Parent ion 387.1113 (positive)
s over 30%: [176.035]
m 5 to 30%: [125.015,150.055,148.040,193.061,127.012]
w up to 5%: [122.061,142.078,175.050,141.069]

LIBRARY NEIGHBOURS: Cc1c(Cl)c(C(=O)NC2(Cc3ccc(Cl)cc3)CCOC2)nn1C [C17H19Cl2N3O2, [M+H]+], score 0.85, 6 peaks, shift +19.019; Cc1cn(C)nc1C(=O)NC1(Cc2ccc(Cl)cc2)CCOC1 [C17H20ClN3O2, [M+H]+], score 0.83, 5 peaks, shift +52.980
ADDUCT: [M+H]+
FORMULA: C20H19ClN2O4
FRAGMENTS: 193.061 C9H9N2O3+; 176.035 C9H6NO3+; 150.055 C8H8NO2+; 148.040 C8H6NO2+; 125.015 C7H6Cl+
DIAGNOSTIC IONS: 125.015 = chlorobenzyl
SMILES: O=C1COc2cc(C(=O)NC3(Cc4ccc(Cl)cc4)CCOC3)ccc2N1
INSTRUMENT: Bruker timsTOF Pro 2
COLLISION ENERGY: 40 eV
CCS: 189.7
